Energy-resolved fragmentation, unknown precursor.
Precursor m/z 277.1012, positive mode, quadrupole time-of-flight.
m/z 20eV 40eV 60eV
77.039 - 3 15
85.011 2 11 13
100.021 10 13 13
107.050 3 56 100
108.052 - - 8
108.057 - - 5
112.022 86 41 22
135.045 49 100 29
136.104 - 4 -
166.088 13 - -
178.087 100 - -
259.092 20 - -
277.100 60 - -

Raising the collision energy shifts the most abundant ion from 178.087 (C10H12NO2+) to 107.050 (C7H7O+).
{"adduct": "[M+H]+", "formula": "C14H16N2O2S", "smiles": "Cc1ncsc1CN(C)Cc1ccc(C(=O)O)cc1", "name": "4-({methyl[(4-methyl-1,3-thiazol-5-yl)methyl]amino}methyl)benzoic acid"}
